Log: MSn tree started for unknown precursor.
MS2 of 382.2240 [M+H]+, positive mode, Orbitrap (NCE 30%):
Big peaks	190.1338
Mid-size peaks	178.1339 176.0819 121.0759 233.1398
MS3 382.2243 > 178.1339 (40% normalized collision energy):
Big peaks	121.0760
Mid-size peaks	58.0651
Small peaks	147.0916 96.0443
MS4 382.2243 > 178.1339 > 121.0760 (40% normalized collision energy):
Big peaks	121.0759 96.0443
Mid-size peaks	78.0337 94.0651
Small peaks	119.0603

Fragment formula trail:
C21H28N5O2+ -(C11H12N2O2)-> C10H16N3+ -(C3H7N)-> C7H9N2+
formula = C21H27N5O2
smiles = CN1CCN(c2ccc(CNC(=O)NC3c4ccccc4CC3O)cn2)CC1
